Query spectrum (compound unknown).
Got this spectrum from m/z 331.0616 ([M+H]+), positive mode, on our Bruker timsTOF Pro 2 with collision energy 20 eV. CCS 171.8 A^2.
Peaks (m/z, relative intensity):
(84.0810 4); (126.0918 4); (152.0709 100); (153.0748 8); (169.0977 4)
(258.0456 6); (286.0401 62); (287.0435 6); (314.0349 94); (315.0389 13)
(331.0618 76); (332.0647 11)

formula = C14H16Cl2N2O3
groups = amide, benzene ring, piperidine, aryl chloride
smiles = NC(=O)C1CCCN(C(=O)COc2ccc(Cl)cc2Cl)C1
